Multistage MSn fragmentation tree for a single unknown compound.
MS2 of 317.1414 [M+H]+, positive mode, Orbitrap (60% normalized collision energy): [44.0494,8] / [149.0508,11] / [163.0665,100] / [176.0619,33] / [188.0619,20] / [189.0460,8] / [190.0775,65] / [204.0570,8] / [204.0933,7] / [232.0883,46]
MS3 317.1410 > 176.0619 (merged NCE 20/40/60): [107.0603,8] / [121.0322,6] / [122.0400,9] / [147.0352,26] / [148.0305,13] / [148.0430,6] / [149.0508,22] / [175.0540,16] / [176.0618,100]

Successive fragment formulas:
C16H18FN4O2+ -(C7H11NO2)-> C9H7FN3+
FORMULA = C16H17FN4O2
SMILES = O=C(NC1CC1)C1CN(c2ncnc3ccc(F)cc23)CCO1
